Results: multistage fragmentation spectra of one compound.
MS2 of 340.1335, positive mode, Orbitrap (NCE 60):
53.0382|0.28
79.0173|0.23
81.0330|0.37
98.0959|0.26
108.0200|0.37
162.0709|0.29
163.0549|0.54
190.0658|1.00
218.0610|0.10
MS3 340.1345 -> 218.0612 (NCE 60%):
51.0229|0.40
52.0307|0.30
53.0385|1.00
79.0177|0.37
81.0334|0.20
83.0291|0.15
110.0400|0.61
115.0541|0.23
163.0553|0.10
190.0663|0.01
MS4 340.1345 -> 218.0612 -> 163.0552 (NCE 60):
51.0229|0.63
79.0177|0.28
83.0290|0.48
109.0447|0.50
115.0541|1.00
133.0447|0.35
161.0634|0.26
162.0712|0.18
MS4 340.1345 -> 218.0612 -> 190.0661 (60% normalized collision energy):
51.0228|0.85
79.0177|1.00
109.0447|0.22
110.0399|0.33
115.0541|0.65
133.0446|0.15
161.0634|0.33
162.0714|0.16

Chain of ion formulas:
C20H19FNO3+ -(C8H10O)-> C12H9FNO2+ -(C2HNO)-> C10H8FO+
C20H19FNO3+ -(C8H10O)-> C12H9FNO2+ -(CO)-> C11H9FNO+
- How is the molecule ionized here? [M+H]+
- Give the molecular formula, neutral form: C20H18FNO3
- Tentative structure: c1cc(OCc2ccc(C(=O)Nc3ccc(F)cc3)o2)cc(C)c1C
